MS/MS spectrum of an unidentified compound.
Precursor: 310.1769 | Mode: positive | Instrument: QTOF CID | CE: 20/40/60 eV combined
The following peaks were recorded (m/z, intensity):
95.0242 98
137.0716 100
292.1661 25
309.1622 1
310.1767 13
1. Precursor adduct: [M+H]+
2. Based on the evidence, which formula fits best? C15H23N3O4
3. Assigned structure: CC(C)n1ccc(C(=O)NCC2(CC(=O)O)CCOCC2)n1
